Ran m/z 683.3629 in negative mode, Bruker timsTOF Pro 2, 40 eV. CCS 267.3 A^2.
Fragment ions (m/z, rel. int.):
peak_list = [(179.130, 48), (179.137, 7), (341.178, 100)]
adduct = [2M-H]-
formula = C19H23FN4O
precursor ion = C38H45F2N8O2-
fragments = 341.178 C19H22FN4O-; 179.130 C9H15N4-
rdbe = 10
smiles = CCc1nc(C2CCN(C(=O)C3CCc4cc(F)ccc43)CC2)n[nH]1
